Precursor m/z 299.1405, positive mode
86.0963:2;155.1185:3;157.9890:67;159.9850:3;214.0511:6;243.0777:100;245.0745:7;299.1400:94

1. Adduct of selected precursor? [M+Na]+
2. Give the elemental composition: C12H24N2O3S
3. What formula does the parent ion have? C12H24N2NaO3S+
4. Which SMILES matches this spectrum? CCN(C(=O)NCCS(=O)(=O)C(C)(C)C)C1CC1
5. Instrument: Bruker timsTOF Pro 2
6. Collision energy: 20/40/60 eV combined
7. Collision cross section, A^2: 169.8
